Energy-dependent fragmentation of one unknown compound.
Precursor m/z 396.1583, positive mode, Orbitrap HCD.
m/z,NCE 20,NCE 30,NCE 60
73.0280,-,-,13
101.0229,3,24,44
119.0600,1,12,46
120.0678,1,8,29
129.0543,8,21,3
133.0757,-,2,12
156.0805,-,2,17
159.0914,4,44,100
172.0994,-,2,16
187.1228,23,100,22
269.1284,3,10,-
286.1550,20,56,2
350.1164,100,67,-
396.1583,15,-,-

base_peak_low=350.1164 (C16H20N3O4S+); base_peak_high=159.0914 (C10H11N2+)
Precursor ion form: [M+H]+. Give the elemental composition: C18H25N3O5S. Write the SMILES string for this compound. O=S1(=O)N(C)c2ccccc2N1C1CCN(C(=O)CCC(=O)OCC)CC1.
